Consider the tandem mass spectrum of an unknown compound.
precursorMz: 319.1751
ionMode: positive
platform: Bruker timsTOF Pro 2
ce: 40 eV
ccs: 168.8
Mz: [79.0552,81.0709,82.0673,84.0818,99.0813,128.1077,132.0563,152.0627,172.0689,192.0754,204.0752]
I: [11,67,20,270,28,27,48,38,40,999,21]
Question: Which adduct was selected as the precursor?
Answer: [M+H]+
Question: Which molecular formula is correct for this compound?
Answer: C14H21F3N4O
Question: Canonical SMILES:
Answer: FC(F)(F)C1CCCn2c(CNC3CCCOCC3)nnc21
Question: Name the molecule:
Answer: N-{[8-(trifluoromethyl)-5H,6H,7H,8H-[1,2,4]triazolo[4,3-a]pyridin-3-yl]methyl}oxepan-4-amine
